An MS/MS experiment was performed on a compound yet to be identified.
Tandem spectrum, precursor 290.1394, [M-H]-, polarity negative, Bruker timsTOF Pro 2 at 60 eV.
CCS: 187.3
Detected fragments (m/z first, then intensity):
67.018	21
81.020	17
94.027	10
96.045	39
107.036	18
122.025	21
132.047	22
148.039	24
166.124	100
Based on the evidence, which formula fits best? C16H21NO4
List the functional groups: carboxylic acid; amide; furan
Structure, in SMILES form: O=C(O)c1occc1CNC(=O)C1CC1C1CCCCC1
